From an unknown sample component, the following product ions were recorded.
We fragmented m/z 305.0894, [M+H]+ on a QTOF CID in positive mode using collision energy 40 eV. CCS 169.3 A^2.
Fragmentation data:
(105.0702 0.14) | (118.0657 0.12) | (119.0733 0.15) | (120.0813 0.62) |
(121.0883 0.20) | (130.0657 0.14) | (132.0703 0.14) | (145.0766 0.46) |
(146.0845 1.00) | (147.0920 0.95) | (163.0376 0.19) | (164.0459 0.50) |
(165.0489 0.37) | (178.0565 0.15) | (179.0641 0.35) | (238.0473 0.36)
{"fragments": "238.0473 C10H12N3S2+, 120.0813 C8H10N+, 119.0733 C8H9N+", "formula": "C14H16N4S2", "groups": "aniline nitrogen, nitrile, thioether, benzene ring", "smiles": "Cc1cccc(Nc2nnc(SCCCC#N)s2)c1C", "name": "4-({5-[(2,3-dimethylphenyl)amino]-1,3,4-thiadiazol-2-yl}sulfanyl)butanenitrile"}
